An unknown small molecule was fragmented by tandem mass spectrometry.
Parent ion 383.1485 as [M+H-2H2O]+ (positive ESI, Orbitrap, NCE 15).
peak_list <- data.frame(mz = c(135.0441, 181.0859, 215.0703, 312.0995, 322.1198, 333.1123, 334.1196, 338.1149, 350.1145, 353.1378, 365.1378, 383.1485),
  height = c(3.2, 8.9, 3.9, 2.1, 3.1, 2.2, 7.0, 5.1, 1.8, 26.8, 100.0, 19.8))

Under [M+H-2H2O]+, neutral M equals 383.1485 + 35.0139 = 418.1624 Da.
5 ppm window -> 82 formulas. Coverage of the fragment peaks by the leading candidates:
C12H24F2N6O8 0.0 ppm, 99%
C20H28F2O5S -0.5 ppm, 100%
C22H26O8 -1.0 ppm, 99%
C17H27ClN4O6 +1.1 ppm, 99%
Tied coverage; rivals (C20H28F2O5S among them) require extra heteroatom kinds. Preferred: C22H26O8, -1.0 ppm, RDBE 10.
Identify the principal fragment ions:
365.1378 C22H21O5+, loss of water (H2O)
353.1378 C21H21O5+, loss of formaldehyde (CH2O)
338.1149 C20H18O5+, loss of C2H5O
334.1196 C21H18O4+, loss of CH5O2
181.0859 C10H13O3+, loss of C12H10O3
Portions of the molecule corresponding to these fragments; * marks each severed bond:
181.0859 *C(*)c1cc(OC)c(OC)c(OC)c1
The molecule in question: Picropodophyllol (C22H26O8), SMILES COc1cc(C2c3cc4c(cc3C(O)C(CO)C2CO)OCO4)cc(OC)c1OC.
Compound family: Lignans, neolignans and related compounds / Aryltetralin lignans
